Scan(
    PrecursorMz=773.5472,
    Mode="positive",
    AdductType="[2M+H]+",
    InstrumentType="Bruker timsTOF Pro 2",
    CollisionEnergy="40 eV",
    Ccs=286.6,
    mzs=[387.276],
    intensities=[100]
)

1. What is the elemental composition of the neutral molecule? C22H34N4O2
2. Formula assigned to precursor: C44H69N8O4+
